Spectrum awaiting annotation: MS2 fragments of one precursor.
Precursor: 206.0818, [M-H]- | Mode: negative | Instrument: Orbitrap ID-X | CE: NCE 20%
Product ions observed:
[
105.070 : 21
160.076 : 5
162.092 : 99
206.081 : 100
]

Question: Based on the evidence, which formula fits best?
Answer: C11H13NO3
Question: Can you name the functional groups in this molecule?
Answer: carboxylic acid, amide, benzene ring
Question: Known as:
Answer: 3,4-Dimethylhippuric acid
Question: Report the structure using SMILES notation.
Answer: C(=O)(NCC(=O)O)c1ccc(C)c(C)c1
